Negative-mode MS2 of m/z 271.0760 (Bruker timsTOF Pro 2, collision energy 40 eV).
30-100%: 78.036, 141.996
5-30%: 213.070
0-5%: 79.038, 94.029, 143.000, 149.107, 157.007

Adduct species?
[M-H]-
Neutral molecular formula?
C11H16N2O4S
MS2 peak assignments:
213.070 C9H13N2O2S-, 141.996 C5H4NO2S-, 78.036 C5H4N-
Rings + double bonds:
5
Substructure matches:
carboxylic acid; sulfonamide; pyridine
Elucidated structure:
CCC(C)N(CC(=O)O)S(=O)(=O)c1cccnc1
